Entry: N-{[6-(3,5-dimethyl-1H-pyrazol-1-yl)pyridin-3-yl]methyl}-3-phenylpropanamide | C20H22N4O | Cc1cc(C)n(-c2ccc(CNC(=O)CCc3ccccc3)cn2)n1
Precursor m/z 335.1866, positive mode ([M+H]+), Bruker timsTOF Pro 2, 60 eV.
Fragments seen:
91.0548 : 83%
118.0647 : 52%
143.0722 : 100%
145.0771 : 41%
159.0920 : 99%
160.0905 : 45%
186.1031 : 45%
201.1139 : 64%
CCS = 178.6
